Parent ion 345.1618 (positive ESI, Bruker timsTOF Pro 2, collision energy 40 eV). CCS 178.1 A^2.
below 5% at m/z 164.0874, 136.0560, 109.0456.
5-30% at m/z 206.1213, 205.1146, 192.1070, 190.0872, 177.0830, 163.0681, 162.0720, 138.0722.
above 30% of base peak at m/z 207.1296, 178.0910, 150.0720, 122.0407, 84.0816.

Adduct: [M+H]+
Neutral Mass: 344.1536
Precursor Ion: C19H22FN2O3+
Fragments: 178.0910 C10H11FN2+, 150.0720 C9H9FN+, 122.0407 C7H5FN+
Formula: C19H21FN2O3
Rdbe: 10
Groups: carboxylic acid; tertiary amine; aniline nitrogen; benzene ring; piperazine; aryl fluoride
Smiles: O=C(O)c1ccccc1OCCN1CCN(c2ccccc2F)CC1
